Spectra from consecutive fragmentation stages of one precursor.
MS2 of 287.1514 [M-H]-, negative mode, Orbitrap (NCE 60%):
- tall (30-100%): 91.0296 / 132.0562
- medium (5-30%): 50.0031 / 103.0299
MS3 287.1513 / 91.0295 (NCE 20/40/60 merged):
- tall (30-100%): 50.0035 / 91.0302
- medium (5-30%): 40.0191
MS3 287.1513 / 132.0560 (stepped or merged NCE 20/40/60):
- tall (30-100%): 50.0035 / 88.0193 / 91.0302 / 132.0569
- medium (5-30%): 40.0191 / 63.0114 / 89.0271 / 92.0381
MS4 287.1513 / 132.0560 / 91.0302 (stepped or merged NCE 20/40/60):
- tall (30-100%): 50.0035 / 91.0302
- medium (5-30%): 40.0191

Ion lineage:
C15H19N4O2-, minus C8H13NO2 gives C7H6N3-, minus C2H3N gives C5H3N2-
Best-fit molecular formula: C15H20N4O2. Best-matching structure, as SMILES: Cc1nnc2ccc(C(=O)NC3CCOC(C)(C)C3)cn12.
